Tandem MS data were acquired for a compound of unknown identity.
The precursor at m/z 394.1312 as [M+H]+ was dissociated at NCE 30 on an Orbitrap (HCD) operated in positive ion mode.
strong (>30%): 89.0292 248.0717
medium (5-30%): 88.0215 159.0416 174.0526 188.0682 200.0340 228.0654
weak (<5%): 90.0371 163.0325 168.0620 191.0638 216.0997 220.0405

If [M+H]+ is correct, the neutral compound is 394.1312 - 1.0073 = 393.1239 Da.
Mass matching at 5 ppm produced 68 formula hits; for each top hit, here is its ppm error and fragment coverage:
C13H24N5O5PS +0.9 ppm, 91%
C18H18F3N5S +1.1 ppm, 100%
C15H19F4N5OS -1.8 ppm, 100%
C10H25FN5O6PS -2.0 ppm, 98%
Parsimony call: C18H18F3N5S (+1.1 ppm, RDBE 11) beats C15H19F4N5OS, which covers the fragments equally but needs more heteroatom kinds.
Fragment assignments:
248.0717 C11H13F3NS+, loss of C7H6N4
188.0682 C9H9F3N+, loss of C9H10N4S
159.0416 C8H6F3+, loss of C10H13N5S
89.0292 C3H7NS+, loss of C15H12F3N4
88.0215 C3H6NS+, loss of C15H13F3N4
Bond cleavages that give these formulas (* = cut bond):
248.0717 *SCCCNCc1ccccc1C(F)(F)F
188.0682 *CNCc1ccccc1C(F)(F)F
159.0416 *Cc1ccccc1C(F)(F)F
89.0292 *NCCCS*
Formula C18H18F3N5S - structure c1ccccc1-n1nnnc1SCCCNCc1ccccc1C(F)(F)F.
